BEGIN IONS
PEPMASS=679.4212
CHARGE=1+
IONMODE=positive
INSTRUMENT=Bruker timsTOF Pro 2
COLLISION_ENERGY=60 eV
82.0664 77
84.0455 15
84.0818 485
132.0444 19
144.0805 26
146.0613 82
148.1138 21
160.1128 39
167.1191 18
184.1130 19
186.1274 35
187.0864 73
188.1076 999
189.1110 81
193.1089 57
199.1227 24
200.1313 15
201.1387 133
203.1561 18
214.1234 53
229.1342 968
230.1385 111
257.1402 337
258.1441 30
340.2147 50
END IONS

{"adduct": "[2M+H]+", "formula": "C19H25N5O", "smiles": "C1CC(n2nnc(C(=O)N3CC(C)Cc4ccccc43)c2C)CCN1"}
